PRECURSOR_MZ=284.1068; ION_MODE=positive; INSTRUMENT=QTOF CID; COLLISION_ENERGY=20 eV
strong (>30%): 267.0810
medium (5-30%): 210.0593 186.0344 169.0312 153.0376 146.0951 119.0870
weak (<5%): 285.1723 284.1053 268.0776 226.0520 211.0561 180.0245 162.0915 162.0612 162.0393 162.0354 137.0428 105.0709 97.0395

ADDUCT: [M+NH4]+
FORMULA: C12H14N2O3S
GROUPS: sulfone; benzene ring
SMILES: Cc1ccc(S(=O)(=O)Cc2nonc2C)cc1C
